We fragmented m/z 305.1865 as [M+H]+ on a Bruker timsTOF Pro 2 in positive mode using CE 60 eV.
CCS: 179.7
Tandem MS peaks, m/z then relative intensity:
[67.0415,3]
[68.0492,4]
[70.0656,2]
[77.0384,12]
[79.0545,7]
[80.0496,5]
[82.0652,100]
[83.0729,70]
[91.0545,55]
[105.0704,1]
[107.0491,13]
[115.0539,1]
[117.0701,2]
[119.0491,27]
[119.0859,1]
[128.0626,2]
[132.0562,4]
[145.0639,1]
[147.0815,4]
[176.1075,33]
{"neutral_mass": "304.1787", "formula": "C17H24N2O3", "smiles": "O=C(CN1CCC(Oc2ccccc2)C1)NCC1CCCO1"}
